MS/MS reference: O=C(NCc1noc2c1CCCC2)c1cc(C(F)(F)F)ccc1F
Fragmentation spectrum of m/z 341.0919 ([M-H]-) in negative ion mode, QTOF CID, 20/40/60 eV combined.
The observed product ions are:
- high (above 30% of base peak): 122.0613; 143.0115; 163.0166
- low (below 5%): 66.0365
CCS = 176.2
